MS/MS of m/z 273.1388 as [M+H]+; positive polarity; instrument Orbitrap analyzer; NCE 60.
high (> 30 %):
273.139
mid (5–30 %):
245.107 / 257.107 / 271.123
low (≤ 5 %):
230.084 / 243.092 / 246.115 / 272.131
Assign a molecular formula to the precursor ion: C19H17N2+. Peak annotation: 257.107 C18H13N2+; 245.107 C17H13N2+. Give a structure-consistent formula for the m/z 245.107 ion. C17H13N2+. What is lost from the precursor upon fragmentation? C2H4 (ethylene) to 245.107. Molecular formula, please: C19H16N2. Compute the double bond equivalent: 13. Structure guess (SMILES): c1ccc2c3ccn4cc5c(cc4c-3nc2c1)CCCC5. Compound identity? Sempervirene. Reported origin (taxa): Gelsemium sempervirens, Gelsemium elegans.
